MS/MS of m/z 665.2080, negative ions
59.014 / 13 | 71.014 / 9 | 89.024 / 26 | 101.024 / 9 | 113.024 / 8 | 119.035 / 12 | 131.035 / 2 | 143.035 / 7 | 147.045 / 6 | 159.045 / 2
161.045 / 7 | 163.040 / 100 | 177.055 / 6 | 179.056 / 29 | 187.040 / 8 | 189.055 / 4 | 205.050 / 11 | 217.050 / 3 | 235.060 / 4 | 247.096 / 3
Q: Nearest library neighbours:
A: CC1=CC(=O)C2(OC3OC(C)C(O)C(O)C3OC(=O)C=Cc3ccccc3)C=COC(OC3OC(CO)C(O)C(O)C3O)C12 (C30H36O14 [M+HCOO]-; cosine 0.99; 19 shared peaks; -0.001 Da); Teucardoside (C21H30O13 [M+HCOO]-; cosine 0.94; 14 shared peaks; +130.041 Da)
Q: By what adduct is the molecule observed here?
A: [M+HCOO]-
Q: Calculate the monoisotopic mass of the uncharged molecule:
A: 620.2105
Q: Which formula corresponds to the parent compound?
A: C30H36O14
Q: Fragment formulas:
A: 179.056 C6H11O6-; 163.040 C9H7O3-; 119.035 C4H7O4-; 89.024 C3H5O3-; 59.014 C2H3O2-
Q: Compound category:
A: Terpene glycosides
Q: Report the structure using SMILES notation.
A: c1cccc(C=CC(=O)OC2C(O)C(C)OC(OC34C=COC(OC5OC(CO)C(O)C(O)C5O)C3C(C)=CC4=O)C2O)c1
Q: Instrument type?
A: Orbitrap ID-X
Q: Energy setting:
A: 20% (normalized)
